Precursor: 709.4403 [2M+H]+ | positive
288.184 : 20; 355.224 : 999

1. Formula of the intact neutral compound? C19H26N6O
2. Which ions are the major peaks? 355.224 C19H27N6O+
3. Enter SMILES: C(C)c1nnc(N2CC3CCCC3(c3nnc(C4CC4)o3)C2)nc1CC
4. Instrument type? Bruker timsTOF Pro 2
5. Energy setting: stepped 20/40/60 eV
6. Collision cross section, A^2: 266.4
